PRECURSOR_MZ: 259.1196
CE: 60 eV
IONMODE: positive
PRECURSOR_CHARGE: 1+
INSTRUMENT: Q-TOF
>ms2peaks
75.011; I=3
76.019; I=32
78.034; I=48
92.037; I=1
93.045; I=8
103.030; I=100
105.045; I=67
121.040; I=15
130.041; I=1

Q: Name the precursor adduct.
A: [M+H]+
Q: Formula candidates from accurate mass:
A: C10H15FN4O3 (-1.9 ppm), C13H14N4O2 (+2.5 ppm), C9H19FO7 (+3.3 ppm), C12H19ClN2O2 (-4.6 ppm), C10H18ClF3N2 (+4.9 ppm); 16 CHNOPSFCl formulas within 10 ppm
Q: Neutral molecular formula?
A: C13H14N4O2
Q: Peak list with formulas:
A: 121.040 C6H5N2O+, 105.045 C6H5N2+, 103.030 C6H3N2+, 78.034 C5H4N+, 76.019 C5H2N+
Q: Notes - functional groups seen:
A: nitrile; pyridine
Q: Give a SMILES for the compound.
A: CC(C)(C)c1nc(Cn2cc(C#N)ccc2=O)no1
